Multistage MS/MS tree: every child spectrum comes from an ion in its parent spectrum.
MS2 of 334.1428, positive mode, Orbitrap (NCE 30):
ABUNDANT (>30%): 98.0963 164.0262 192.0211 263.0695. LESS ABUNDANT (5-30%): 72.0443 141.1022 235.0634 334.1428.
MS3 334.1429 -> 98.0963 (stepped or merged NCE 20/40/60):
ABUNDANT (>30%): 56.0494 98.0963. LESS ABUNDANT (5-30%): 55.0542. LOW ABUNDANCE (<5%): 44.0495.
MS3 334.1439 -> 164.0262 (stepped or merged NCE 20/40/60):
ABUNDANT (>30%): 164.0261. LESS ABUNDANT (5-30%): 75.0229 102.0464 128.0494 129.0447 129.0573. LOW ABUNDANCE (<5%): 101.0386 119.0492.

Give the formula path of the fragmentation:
C16H21ClN5O+ -(C10H9ClN4O)-> C6H12N+
Q: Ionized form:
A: [M+H]+
Q: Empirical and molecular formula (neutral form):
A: C16H20ClN5O
Q: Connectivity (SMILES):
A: C1CCN(CCNC(=O)c2nnn(-c3cccc(Cl)c3)c2C)C1
